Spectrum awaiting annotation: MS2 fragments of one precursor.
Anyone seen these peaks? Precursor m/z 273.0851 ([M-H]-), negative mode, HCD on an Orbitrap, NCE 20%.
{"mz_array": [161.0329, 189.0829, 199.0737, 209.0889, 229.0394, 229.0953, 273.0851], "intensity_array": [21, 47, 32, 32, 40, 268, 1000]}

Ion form [M-H]-; neutral M computed as 273.0851 + 1.0073 = 274.0924.
Candidates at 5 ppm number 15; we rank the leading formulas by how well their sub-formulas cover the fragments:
C12H13F3N2O2 -2.0 ppm, 91%
C10H10N8O2 -1.1 ppm, 73%
C7H19N2O7P -2.2 ppm, 73%
C8H19ClN2O6 -2.9 ppm, 68%
The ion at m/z 189.0829 discriminates the candidates: C12H13F3N2O2 gives C11H10FN2-, while C10H10N8O2 offers no subformula.
The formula C12H13F3N2O2 best accounts for the observed fragments, at -2.0 ppm and RDBE 6.
Main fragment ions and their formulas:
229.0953 C11H12F3N2-, loss of carbon dioxide (CO2)
209.0889 C11H11F2N2-, loss of CHFO2
189.0829 C11H10FN2-, loss of CH2F2O2
Fragment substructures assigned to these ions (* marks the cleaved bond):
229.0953 *C1CCN(c2ccc(C(F)(F)F)cn2)CC1
Confirmed: O=C(O)C1CCN(c2ccc(C(F)(F)F)cn2)CC1 (C12H13F3N2O2).
